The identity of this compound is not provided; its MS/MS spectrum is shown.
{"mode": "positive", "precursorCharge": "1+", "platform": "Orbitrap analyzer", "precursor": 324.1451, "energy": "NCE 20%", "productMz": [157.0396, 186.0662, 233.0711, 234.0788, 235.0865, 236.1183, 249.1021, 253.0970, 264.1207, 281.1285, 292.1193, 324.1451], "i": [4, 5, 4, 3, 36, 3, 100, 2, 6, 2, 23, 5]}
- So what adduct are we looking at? [M+H]+
- Best-matching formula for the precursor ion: C17H18N5O2+
- Propose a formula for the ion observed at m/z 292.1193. C16H14N5O+
- Determine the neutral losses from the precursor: CH4O (methanol) to 292.1193
- Formula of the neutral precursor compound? C17H17N5O2
- Identify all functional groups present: amide, methoxy, benzene ring
- Report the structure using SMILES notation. COC(C(=O)Nc1cccc(-c2nnnn2C)c1)c1ccccc1
- Give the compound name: 2-methoxy-N-[3-(1-methyl-1H-1,2,3,4-tetrazol-5-yl)phenyl]-2-phenylacetamide
